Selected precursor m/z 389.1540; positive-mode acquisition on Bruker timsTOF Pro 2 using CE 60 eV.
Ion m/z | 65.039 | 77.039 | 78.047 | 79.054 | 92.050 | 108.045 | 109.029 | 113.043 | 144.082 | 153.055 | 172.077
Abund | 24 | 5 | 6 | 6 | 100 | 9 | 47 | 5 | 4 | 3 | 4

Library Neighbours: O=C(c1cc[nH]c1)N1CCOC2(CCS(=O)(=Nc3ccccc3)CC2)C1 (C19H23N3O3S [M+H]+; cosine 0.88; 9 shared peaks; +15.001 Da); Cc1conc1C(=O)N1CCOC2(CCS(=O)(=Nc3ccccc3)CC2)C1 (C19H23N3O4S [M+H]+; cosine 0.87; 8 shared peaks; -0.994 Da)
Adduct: [M+H]+
Neutral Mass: 388.1457
Candidate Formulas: C20H24N2O4S (+2.7 ppm), C18H27ClFN2O2P (-4.0 ppm), C15H31Cl2N2O3P (+4.6 ppm), C14H27Cl2FN4O3 (+5.9 ppm), C21H25FN2S2 (+6.2 ppm); 121 CHNOPSFCl formulas within 10 ppm
Formula: C20H24N2O4S
Precursor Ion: C20H25N2O4S+
Rdbe: 10
Groups: amide; benzene ring; morpholine; furan
Smiles: Cc1cocc1C(=O)N1CCOC2(CCS(=O)(=Nc3ccccc3)CC2)C1
